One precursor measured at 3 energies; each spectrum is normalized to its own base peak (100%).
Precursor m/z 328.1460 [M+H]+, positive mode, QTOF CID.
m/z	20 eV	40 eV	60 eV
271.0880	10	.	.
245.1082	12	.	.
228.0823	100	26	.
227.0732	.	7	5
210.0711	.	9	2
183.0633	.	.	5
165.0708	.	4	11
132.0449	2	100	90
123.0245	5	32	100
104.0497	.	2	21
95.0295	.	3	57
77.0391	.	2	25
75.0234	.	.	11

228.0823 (C14H11FNO+) rules the low-energy spectrum, and 123.0245 (C7H4FO+) rules the high-energy one.
Which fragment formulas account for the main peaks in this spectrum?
245.1082 C14H14FN2O+; 228.0823 C14H11FNO+; 132.0449 C8H6NO+; 123.0245 C7H4FO+; 104.0497 C7H6N+; 95.0295 C6H4F+; 77.0391 C6H5+; 75.0234 C6H3+
Deduce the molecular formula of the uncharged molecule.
C18H18FN3O2
Molecular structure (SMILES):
O=C(NCc1cccc(NC(=O)c2ccc(F)cc2)c1)NC1CC1
